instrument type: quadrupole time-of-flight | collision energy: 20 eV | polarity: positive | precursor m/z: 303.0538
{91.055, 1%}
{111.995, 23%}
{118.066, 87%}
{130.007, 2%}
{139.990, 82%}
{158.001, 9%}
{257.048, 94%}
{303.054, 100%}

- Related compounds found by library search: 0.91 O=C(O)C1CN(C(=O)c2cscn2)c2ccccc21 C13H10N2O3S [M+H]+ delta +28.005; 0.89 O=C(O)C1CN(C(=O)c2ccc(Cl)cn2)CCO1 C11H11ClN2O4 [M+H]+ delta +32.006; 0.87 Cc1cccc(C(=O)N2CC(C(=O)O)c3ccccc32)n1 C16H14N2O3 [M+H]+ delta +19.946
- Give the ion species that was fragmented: [M+H]+
- What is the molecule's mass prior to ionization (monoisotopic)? 302.0458
- Possible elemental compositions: C15H11ClN2O3 (+2.3 ppm), C18H7FN2O2 (-8.7 ppm), C8H16ClFN4OS2 (+9.0 ppm); 67 CHNOPSFCl formulas within 10 ppm
- Empirical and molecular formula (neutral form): C15H11ClN2O3
- Formula, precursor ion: C15H12ClN2O3+
- Annotated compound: 1-(5-chloropyridine-2-carbonyl)-2,3-dihydro-1H-indole-3-carboxylic acid
- Structure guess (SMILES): O=C(O)C1CN(C(=O)c2ccc(Cl)cn2)c2ccccc21
